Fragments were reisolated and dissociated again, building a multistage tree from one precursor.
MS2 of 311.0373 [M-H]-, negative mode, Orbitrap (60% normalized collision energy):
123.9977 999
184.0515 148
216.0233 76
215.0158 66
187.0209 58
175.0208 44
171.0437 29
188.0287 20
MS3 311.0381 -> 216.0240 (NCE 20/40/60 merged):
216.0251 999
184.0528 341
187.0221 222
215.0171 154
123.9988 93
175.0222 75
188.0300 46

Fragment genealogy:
C17H11O4S- -(C5H3O2)-> C12H8O2S-
- What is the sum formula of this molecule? C17H12O4S
- Suggested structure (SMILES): O=C(Oc1ccc(Sc2ccc(O)cc2)cc1)c1ccco1
